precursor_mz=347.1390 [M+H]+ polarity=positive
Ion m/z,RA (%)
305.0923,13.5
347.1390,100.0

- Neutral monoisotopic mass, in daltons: 346.1309
- Formula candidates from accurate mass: C19H20F2N2S (+0.6 ppm), C17H22F3O2P (+2.2 ppm), C16H19ClN6O (+2.4 ppm), C15H24Cl2N4O (-2.9 ppm), C12H27ClN2O5S (-3.5 ppm); 39 CHNOPSFCl formulas within 5 ppm
- What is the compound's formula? C16H19ClN6O
- What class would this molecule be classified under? Organoheterocyclic compounds > Imidazopyrimidines > Purines and purine derivatives
- Compound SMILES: CC(C)n1cnc2c(Nc3cccc(Cl)c3)nc(NCCO)nc21
- Which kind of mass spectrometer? Orbitrap ID-X
- Which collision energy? NCE 20
